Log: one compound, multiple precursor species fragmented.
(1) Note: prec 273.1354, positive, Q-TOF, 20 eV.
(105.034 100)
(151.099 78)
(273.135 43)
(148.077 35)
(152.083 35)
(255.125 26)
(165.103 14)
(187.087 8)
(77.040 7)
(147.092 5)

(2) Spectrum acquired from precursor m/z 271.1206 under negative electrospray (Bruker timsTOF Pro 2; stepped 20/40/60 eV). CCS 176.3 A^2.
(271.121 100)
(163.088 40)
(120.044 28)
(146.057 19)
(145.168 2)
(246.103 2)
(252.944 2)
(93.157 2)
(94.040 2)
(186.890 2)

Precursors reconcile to 272.1281 from 273.1354 as [M+H]+; 272.1279 from 271.1206 as [M-H]-.
1. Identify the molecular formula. C14H16N4O2
2. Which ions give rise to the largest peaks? from the [M+H]+ precursor, 255.125 C14H15N4O+, 152.083 C7H10N3O+, 151.099 C7H11N4+, 148.077 C9H10NO+, 105.034 C7H5O+
3. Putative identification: N-[2-(phenylformamido)ethyl]-2-(1H-pyrazol-1-yl)acetamide
4. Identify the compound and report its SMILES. C(CNC(=O)c1ccccc1)NC(=O)Cn1cccn1
